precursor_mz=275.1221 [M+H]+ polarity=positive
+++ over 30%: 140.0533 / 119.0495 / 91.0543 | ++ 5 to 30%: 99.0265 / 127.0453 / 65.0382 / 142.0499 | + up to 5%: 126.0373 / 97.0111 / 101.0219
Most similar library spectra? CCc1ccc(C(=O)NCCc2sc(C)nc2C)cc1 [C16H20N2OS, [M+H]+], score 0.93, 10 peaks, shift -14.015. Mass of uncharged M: 274.1140. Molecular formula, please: C15H18N2OS. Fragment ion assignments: 140.0533 C7H10NS+, 119.0495 C8H7O+, 91.0543 C7H7+. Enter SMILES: Cc1ccc(C(=O)NCCc2sc(C)nc2C)cc1. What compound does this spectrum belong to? N-[2-(2,4-dimethyl-1,3-thiazol-5-yl)ethyl]-4-methylbenzamide. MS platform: Bruker timsTOF Pro 2. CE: 40 eV. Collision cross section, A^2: 164.2.
